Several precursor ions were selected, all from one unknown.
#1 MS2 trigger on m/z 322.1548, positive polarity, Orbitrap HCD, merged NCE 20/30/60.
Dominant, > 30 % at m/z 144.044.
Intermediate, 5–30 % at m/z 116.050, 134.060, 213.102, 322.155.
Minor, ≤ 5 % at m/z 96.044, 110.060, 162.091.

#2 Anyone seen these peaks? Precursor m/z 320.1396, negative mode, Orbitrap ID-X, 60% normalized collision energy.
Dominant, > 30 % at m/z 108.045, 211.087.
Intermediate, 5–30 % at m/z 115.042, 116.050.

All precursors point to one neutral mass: 321.1475 from 322.1548 as [M+H]+, 321.1469 from 320.1396 as [M-H]-.
- Determine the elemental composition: C19H19N3O2
- For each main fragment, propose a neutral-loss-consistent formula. from the [M-H]- precursor, 211.087 C13H11N2O-, 116.050 C8H6N-, 115.042 C8H5N-, 108.045 C6H6NO-
- Candidate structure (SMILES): c1nc(OC2CCN(C(=O)c3ccc4cc[nH]c4c3)C2)ccc1C
